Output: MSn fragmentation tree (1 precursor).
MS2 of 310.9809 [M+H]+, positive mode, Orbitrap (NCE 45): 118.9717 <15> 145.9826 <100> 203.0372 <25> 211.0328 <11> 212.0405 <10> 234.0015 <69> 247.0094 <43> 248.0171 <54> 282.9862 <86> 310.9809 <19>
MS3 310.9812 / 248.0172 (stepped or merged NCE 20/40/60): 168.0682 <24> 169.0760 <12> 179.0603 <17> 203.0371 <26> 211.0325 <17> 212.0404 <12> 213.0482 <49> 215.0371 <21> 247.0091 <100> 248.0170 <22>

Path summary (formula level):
C13H9Cl2N2OS+, minus CClO gives C12H9ClN2S+
{"formula": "C13H8Cl2N2OS", "smiles": "O=C1CN=C(c2ccccc2Cl)c2cc(Cl)sc2N1"}
